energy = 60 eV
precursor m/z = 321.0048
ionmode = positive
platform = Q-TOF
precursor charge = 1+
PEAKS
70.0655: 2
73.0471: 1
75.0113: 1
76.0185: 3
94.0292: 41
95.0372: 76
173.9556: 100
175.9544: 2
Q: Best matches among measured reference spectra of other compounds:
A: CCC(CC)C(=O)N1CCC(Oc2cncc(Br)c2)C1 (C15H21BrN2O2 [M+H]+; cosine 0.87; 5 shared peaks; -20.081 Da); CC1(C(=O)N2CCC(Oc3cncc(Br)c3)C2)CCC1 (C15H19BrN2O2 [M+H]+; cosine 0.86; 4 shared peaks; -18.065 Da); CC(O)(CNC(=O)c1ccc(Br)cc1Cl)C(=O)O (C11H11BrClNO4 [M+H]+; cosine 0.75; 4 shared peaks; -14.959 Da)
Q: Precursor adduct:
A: [M+H]+
Q: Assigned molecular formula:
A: C11H11BrF2N2O2
Q: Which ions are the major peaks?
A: 94.0292 C5H4NO+
Q: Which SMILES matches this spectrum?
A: O=C(C(F)F)N1CCC(Oc2cncc(Br)c2)C1
